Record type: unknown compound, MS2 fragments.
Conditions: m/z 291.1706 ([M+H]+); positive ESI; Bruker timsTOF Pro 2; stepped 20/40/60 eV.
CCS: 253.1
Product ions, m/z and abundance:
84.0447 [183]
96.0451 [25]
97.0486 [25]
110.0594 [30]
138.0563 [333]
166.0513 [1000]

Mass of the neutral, [M+H]+ basis: 291.1706 - 1.0073 = 290.1633 Da
Note: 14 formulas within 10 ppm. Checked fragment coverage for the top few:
C16H22N2O3 +1.0 ppm, 98%
C9H22N8OS -1.4 ppm, 98%
C13H23FN2O4 -3.0 ppm, 98%
C14H19FN6 -7.6 ppm, 76%
Parsimony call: C16H22N2O3 (+1.0 ppm, RDBE 7) beats C9H22N8OS, which covers the fragments equally but needs more heteroatom kinds.
Identify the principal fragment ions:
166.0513 C8H8NO3+, loss of C8H15N
138.0563 C7H8NO2+, loss of C9H15NO
84.0447 C4H6NO+, loss of C12H17NO2
The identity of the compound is Cc1cc(O)cc(=O)n1CC(=O)NCC1(C2CC2)CCC1, formula C16H22N2O3.
